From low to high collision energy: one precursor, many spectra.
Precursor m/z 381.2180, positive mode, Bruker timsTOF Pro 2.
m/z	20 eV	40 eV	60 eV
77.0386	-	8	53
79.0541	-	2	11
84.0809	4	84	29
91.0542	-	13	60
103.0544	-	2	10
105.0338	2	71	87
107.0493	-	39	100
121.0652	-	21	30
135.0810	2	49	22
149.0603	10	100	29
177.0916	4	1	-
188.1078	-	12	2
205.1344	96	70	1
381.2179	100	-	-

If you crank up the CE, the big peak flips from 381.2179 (C23H29N2O3+) to 107.0493 (C7H7O+).
adduct: [M+H]+
formula: C23H28N2O3
smiles: C(=O)(CCc1ccccc1OCC)N1CCC(NC(=O)c2ccccc2)CC1
